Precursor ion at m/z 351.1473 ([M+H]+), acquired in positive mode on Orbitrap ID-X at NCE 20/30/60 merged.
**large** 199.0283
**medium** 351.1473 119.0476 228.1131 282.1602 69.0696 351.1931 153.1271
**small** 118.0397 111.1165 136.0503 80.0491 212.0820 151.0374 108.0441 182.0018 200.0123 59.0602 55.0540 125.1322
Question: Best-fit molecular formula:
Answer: C16H22N4O3S
Question: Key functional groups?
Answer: amide, sulfonamide, benzene ring
Question: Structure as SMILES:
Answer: CC1(C)CCCCC1CC(=O)NS(=O)(=O)c1ccc2n[nH]nc2c1
